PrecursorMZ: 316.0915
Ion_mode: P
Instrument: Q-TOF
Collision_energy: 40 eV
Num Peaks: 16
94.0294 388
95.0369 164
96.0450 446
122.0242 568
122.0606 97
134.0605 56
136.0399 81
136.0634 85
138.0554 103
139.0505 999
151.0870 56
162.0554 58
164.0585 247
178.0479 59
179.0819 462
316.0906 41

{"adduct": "[M+H]+", "formula": "C13H12F3N3O3", "smiles": "c1(C(=O)NC(C)(C)c2cc(C(F)(F)F)on2)cncc(O)c1"}
